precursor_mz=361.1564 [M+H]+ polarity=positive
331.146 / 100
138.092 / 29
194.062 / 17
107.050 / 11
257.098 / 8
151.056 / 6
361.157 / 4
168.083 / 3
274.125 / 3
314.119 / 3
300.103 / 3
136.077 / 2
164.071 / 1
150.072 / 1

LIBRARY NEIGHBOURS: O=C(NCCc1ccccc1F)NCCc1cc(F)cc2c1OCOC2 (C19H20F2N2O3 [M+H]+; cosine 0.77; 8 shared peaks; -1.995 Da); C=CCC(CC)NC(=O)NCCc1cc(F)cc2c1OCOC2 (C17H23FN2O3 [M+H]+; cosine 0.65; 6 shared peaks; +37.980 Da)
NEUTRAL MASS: 360.1485
FORMULA: C19H21FN2O4
PRECURSOR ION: C19H22FN2O4+
FRAGMENTS: 331.146 C18H20FN2O3+, 194.062 C10H9FNO2+, 168.083 C9H11FNO+, 151.056 C9H8FO+
SMILES: CN(Cc1cccc(O)c1)C(=O)NCCc1cc(F)cc2c1OCOC2
INSTRUMENT: Bruker timsTOF Pro 2
COLLISION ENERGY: 20 eV
CCS: 177.1
